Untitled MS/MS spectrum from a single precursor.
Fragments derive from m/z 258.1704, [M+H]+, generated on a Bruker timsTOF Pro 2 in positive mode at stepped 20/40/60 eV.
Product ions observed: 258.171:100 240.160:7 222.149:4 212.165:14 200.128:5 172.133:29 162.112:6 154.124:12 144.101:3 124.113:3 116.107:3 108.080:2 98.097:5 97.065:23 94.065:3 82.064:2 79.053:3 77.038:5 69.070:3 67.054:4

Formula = C13H23NO4
Smiles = OC(C)(C)C(=O)N1CC(C)OC2(CCOCC2)C1
